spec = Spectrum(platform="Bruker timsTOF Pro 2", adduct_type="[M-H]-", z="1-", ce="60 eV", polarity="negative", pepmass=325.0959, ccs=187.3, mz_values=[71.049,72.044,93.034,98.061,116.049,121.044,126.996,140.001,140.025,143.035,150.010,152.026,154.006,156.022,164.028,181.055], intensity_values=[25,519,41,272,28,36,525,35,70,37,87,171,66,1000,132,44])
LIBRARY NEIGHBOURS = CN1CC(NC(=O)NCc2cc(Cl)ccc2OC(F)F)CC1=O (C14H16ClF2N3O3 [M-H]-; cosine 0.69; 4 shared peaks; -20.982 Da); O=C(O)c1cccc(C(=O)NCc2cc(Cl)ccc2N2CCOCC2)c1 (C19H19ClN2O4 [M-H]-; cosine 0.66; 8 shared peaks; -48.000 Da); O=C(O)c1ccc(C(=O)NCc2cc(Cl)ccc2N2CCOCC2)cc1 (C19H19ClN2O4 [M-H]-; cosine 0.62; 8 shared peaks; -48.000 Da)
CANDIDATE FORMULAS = C15H19ClN2O4 (-0.5 ppm), C8H18F4N4O3S (-1.2 ppm), C6H18ClF3N8S (+4.9 ppm); 64 CHNOPSFCl formulas within 10 ppm
FORMULA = C15H19ClN2O4
PRECURSOR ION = C15H18ClN2O4-
FRAGMENTS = 152.026 C8H7ClN-, 98.061 C5H8NO-, 72.044 C3H6NO-
SMILES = CC(C(=O)O)C(=O)NCc1cc(Cl)ccc1N1CCOCC1
